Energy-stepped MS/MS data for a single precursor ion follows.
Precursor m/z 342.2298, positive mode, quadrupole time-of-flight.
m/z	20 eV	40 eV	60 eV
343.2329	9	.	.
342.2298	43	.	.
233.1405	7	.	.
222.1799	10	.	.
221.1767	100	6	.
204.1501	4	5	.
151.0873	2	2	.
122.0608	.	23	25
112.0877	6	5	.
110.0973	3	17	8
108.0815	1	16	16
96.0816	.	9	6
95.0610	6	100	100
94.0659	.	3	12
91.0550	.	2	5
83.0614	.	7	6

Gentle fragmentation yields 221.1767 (C12H21N4+) as the main ion, while stronger fragmentation makes 95.0610 (C5H7N2+) the main ion.
{"adduct": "[M+H]+", "formula": "C19H27N5O", "smiles": "Cc1ccc(O)c(CN(Cc2nccn2C)C2CC23CCNCC3)n1"}
